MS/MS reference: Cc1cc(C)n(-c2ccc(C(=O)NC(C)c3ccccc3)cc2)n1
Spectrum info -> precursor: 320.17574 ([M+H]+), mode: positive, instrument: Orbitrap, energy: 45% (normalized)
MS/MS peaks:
large (>30%) | 216.11299 [C12H14N3O+], 105.06966 [C8H9+], 320.17529 [C20H22N3O+], 173.10722 [C11H13N2+]
medium (5-30%) | 132.08058 [C9H10N+], 199.08621 [C12H11N2O+], 172.09935 [C11H12N2+]
small (<5%) | 117.05679 [C8H7N+], 91.05410 [C7H7+], 176.08121, 242.12826 [C14H16N3O+]
